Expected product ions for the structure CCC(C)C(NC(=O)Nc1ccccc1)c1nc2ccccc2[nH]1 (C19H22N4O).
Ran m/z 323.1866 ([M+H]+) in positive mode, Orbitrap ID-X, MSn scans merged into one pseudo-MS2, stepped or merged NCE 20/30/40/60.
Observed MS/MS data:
30-100% | 131.0603 [C8H7N2+] / 187.1228 [C12H15N2+] / 204.1494 [C12H18N3+]
5-30% | 65.0384 [C5H5+] / 77.0384 [C6H5+] / 104.0493 [C7H6N+] / 119.0602 [C7H7N2+] / 132.0681 [C8H8N2+] / 145.0759 [C9H9N2+] / 157.0759 [C10H9N2+] / 171.0916 [C11H11N2+] / 172.0994 [C11H12N2+] / 230.1289 [C13H16N3O+] / 323.1854 [C19H23N4O+]
0-5% | 92.0494 [C6H6N+] / 146.0837 [C9H10N2+]
